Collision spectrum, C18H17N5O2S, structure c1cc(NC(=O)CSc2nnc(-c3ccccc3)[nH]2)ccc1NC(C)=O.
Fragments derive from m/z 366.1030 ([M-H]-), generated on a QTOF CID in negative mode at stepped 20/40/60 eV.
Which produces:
mz,intensity,formula
366.1037,100,C18H16N5O2S-
216.0239,53,C10H6N3OS-
292.1212,49,
176.0293,39,C8H6N3S-
188.0291,20,C9H6N3S-
175.0213,17,
147.0153,14,C8H5NS-
144.0570,9,C8H6N3-
190.0454,6,C9H8N3S-
149.0722,5,C8H9N2O-
187.0514,3,
134.0615,3,C8H8NO-
172.0269,2,
